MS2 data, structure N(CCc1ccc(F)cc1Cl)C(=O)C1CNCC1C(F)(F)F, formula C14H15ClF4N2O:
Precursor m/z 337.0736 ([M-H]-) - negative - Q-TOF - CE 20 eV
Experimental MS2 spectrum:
92.0159 = 6, 121.0390 = 24, 140.0398 = 17 C8H9Cl-, 141.0472 = 10 C6H6FN2O-, 241.0767 = 58, 317.0671 = 100 C14H13ClF3N2O-, 337.0707 = 14 C14H14ClF4N2O-
CCS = 169.7
